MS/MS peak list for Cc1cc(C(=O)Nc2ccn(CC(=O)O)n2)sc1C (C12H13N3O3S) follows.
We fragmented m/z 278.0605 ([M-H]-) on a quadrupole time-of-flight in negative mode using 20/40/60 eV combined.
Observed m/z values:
154.033 [1.000] C7H8NOS-
111.028 [0.138] C6H7S-
234.071 [0.079] C11H12N3OS-
278.061 [0.076] C12H12N3O3S-
Ion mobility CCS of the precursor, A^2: 167.7
